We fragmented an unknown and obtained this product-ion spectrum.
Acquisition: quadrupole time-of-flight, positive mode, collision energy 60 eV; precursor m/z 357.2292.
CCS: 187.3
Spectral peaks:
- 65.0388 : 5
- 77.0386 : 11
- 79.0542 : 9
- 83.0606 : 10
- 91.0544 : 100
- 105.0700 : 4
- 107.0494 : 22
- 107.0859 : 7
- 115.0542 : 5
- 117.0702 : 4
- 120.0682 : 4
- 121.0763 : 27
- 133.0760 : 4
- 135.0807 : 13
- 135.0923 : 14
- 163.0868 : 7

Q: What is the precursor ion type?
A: [M+H]+
Q: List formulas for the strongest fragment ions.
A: 121.0763 C7H9N2+; 107.0494 C7H7O+; 91.0544 C7H7+
Q: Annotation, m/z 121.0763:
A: C7H9N2+
Q: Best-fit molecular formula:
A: C20H28N4O2
Q: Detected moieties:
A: lactam; secondary amine; benzene ring; imidazole
Q: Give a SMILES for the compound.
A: CCOc1ccccc1CNCC1CCC(=O)N(C)C1c1nccn1C
Q: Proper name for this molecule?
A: (5R,6S)-5-({[(2-ethoxyphenyl)methyl]amino}methyl)-1-methyl-6-(1-methyl-1H-imidazol-2-yl)piperidin-2-one
